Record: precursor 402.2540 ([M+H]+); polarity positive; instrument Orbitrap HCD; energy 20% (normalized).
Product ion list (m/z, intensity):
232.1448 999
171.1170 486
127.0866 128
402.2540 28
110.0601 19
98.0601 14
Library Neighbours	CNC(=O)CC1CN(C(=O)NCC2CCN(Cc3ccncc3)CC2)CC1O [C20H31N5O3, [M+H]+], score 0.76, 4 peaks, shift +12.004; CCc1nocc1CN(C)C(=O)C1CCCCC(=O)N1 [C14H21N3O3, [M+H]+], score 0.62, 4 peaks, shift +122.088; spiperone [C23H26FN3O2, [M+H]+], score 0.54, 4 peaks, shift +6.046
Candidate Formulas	C26H31N3O (0.0 ppm), C13H30F3N9O2 (-1.8 ppm), C17H37ClFN3O4 (+2.6 ppm); 23 CHNOPSFCl formulas within 5 ppm
Formula	C26H31N3O
Smiles	O=C1NCN(c2ccccc2)C12CCN(C1CCC3CCCc4cccc1c43)CC2
